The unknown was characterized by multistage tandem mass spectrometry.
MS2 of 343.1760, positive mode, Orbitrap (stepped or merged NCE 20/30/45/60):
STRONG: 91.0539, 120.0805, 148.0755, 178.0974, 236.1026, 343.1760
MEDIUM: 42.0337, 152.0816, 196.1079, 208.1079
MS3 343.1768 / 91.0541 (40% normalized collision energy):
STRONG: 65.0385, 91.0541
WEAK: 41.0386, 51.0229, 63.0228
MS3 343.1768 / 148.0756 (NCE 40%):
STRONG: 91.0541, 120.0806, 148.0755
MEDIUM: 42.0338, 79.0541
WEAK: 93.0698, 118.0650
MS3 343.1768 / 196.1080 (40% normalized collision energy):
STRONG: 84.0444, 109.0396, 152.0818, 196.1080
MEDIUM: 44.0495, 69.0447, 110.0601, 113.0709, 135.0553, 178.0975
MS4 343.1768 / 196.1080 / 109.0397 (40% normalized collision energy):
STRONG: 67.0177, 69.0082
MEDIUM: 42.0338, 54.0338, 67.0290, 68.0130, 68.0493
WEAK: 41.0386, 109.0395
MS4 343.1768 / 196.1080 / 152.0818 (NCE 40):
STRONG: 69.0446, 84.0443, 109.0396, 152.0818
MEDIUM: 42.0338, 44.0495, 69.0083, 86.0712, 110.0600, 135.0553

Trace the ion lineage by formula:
C18H23N4O3+, minus C11H16N4O3 gives C7H7+
C18H23N4O3+, minus C9H13N3O2 gives C9H10NO+
C18H23N4O3+, minus C9H9NO gives C9H14N3O2+, minus C4H9NO gives C5H5N2O+
C18H23N4O3+, minus C9H9NO gives C9H14N3O2+, minus C2H4O gives C7H10N3O+
adduct: [M+H]+
formula: C18H22N4O3
class: Benzene and substituted derivatives / Anilides
smiles: Cc1cc(=O)n(CC(=O)N(C)c2ccccc2)c(N2CCOCC2)n1
name: N-METHYL-2-[4-METHYL-2-(MORPHOLIN-4-YL)-6-OXO-1,6-DIHYDROPYRIMIDIN-1-YL]-N-PHENYLACETAMIDE
